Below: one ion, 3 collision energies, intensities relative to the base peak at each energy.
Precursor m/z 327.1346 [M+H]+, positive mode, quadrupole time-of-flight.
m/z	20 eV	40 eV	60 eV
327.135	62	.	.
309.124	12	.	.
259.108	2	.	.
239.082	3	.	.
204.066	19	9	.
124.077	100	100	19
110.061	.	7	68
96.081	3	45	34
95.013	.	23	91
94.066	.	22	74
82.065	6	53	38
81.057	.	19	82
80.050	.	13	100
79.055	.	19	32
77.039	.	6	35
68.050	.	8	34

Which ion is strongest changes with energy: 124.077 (C7H10NO+) at the low end, 80.050 (C5H6N+) at the high end.
Question: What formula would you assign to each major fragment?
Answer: 309.124 C18H17N2O3+, 204.066 C11H10NO3+, 124.077 C7H10NO+, 110.061 C6H8NO+, 96.081 C6H10N+, 95.013 C5H3O2+, 94.066 C6H8N+, 82.065 C5H8N+
Question: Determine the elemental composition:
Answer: C18H18N2O4
Question: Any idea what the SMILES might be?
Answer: CC(C)c1cnc(COc2cccc(NC(=O)c3ccco3)c2)o1
Question: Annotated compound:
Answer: N-(3-{[5-(propan-2-yl)-1,3-oxazol-2-yl]methoxy}phenyl)furan-2-carboxamide
